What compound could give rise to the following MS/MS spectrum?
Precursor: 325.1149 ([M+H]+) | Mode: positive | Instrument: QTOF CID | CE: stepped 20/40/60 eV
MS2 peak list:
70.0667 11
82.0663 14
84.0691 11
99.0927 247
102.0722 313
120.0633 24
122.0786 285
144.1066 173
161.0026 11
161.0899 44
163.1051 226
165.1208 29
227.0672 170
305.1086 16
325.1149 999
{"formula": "C11H18F2N4O3S", "rdbe": "4", "groups": "tertiary amine, sulfonamide, piperazine", "smiles": "Cc1onc(N)c1S(=O)(=O)N1CCN(CC(C)(F)F)CC1"}
